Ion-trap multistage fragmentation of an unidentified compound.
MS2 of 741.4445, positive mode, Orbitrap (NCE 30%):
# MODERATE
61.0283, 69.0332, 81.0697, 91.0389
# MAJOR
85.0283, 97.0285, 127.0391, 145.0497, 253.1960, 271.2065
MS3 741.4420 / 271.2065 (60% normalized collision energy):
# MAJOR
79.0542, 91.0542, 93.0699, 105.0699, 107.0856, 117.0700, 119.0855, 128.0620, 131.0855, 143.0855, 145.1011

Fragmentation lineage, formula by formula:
C39H65O13+, minus C20H38O12 gives C19H27O+
{"adduct": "[M+H-H2O]+", "formula": "C39H66O14", "name": "Anemarrhenasaponin I", "smiles": "CC(C)CCC1(O)OC2C(O)C3C4CCC5CC(OC6OC(CO)C(O)C(O)C6OC6OC(CO)C(O)C(O)C6O)CCC5(C)C4CCC3(C)C2C1C", "main_family": "Asparagaceae"}
